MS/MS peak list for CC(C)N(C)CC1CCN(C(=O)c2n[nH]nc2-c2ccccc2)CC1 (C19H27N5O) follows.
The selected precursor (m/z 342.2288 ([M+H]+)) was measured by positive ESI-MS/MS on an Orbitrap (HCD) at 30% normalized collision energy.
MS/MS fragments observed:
strong (>30%): 98.0964 269.1403 96.0807 241.1339
medium (5-30%): 146.0601 172.0508 342.2292 86.0964 213.1391 185.0712
weak (<5%): 224.1075
